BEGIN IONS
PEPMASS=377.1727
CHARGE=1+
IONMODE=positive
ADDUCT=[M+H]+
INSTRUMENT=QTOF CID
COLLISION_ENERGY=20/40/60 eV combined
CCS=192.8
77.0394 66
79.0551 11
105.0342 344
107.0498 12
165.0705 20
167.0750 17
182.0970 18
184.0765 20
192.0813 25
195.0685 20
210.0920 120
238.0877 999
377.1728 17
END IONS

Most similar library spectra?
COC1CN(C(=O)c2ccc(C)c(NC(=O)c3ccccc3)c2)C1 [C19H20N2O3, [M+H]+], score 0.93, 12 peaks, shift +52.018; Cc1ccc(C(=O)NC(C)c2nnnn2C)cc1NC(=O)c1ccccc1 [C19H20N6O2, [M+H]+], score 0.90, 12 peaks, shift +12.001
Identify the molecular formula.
C20H20N6O2
MS2 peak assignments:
238.0877 C15H12NO2+, 210.0920 C14H12NO+, 105.0342 C7H5O+, 77.0394 C6H5+
Functional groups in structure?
amide, benzene ring
Can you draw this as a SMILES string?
Cc1ccc(C(=O)NCc2nnnn2C2CC2)cc1NC(=O)c1ccccc1
